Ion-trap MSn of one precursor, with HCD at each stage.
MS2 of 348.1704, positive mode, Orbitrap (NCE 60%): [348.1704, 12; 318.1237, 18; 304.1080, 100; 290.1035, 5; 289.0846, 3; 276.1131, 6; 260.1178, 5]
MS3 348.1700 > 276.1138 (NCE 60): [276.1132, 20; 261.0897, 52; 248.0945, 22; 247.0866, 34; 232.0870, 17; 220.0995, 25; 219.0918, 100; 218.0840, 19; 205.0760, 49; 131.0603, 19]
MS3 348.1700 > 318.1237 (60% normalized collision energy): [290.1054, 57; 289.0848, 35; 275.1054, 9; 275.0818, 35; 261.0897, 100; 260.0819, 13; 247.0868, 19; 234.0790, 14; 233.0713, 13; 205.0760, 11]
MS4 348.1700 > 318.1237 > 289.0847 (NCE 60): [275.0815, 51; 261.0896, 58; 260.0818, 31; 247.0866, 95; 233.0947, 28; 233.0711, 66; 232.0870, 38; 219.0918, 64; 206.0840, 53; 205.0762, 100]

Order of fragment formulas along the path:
C21H22N3O2+ -(C4H8O)-> C17H14N3O+
C21H22N3O2+ -(C2H6)-> C19H16N3O2+ -(C2H5)-> C17H11N3O2+
Precursor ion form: [M+H]+. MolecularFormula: C21H21N3O2. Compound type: Phenylpropanoids and polyketides > Coumarins and derivatives. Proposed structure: CCN(CC)c1ccc2cc(-c3nc4ccccc4n3C)c(=O)oc2c1. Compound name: Coumarin 30.
